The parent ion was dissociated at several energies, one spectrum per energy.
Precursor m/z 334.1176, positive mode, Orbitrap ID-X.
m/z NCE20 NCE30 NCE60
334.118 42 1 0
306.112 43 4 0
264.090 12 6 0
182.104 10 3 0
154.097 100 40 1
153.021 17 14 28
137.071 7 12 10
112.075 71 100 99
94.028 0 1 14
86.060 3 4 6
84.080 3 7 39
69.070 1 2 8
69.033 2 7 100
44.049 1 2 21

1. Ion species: [M+H]+
2. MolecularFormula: C14H16ClN7O
3. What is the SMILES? C(CNC(=O)CCCn1cnnn1)n1cnc2cc(Cl)ccc21
